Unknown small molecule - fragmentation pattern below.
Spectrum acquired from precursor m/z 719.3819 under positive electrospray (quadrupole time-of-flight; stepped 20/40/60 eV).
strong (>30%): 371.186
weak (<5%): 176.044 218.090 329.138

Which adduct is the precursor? [2M+Na]+
Fragment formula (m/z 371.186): C18H25FN4NaO2+
What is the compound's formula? C18H25FN4O2
What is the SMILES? CC(C)c1noc(CCCNC(=O)N(C)C(C)c2ccccc2F)n1
